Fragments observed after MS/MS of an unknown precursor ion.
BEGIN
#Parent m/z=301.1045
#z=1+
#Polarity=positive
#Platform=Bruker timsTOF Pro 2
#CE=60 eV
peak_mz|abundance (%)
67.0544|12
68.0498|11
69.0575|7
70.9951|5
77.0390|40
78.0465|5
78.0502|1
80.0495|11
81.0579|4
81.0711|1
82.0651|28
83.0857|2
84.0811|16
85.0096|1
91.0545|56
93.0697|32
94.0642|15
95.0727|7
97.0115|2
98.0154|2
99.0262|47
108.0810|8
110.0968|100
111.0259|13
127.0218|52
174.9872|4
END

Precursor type [M+H]+; M(neutral) = 301.1045 - 1.0073 = 300.0972 Da.
Formula: C13H20N2O2S2, +2.0 ppm, RDBE 5 (one of 46 candidates at 10 ppm).
Assign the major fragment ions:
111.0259 C6H7S+, loss of C7H14N2O2S
110.0968 C7H12N+, loss of C6H9NO2S2
99.0262 C5H7S+, loss of C8H14N2O2S
94.0642 C6H8N+, loss of C7H13NO2S2
93.0697 C7H9+, loss of C6H12N2O2S2
91.0545 C7H7+, loss of C6H14N2O2S2
84.0811 C5H10N+, loss of C8H11NO2S2; tetrahydropyridinium (piperidine type)
82.0651 C5H8N+, loss of C8H13NO2S2
77.0390 C6H5+, loss of C7H16N2O2S2
Record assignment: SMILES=Cc1cc(S(=O)(=O)NC2CC3CCC(C2)N3)sc1C; formula=C13H20N2O2S2
Without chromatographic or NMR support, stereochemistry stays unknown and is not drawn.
